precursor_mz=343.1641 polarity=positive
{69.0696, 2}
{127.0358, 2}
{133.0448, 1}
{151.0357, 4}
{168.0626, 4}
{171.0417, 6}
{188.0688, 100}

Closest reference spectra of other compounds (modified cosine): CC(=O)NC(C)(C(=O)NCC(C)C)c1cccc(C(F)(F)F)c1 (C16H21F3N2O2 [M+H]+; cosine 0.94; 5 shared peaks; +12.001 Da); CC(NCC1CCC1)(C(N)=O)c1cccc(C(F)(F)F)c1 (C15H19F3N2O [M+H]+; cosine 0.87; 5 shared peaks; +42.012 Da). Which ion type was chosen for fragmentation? [M+H]+. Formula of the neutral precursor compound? C17H21F3N2O2. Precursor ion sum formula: C17H22F3N2O2+. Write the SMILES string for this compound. CC(=O)NC(C)(C(=O)NC(C)C1CC1)c1cccc(C(F)(F)F)c1. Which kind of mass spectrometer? Bruker timsTOF Pro 2. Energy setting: 60 eV. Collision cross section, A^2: 176.0.
